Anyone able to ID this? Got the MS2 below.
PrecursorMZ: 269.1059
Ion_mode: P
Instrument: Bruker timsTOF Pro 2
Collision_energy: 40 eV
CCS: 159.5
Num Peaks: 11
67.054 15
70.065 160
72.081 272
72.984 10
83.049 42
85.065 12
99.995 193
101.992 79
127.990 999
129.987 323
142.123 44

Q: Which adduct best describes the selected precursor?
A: [M+H]+
Q: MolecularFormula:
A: C13H17ClN2O2
Q: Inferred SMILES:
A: O=C(c1cc(Cl)c[nH]1)N(CC1CCOC1)C1CC1
Q: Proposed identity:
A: 4-chloro-N-cyclopropyl-N-[(oxolan-3-yl)methyl]-1H-pyrrole-2-carboxamide
